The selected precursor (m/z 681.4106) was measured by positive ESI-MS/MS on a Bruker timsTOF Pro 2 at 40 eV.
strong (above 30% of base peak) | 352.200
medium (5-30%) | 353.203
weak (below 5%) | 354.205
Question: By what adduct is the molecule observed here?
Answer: [2M+Na]+
Question: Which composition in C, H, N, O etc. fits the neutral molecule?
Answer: C19H27N3O2
Question: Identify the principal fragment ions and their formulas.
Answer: 352.200 C19H27N3NaO2+
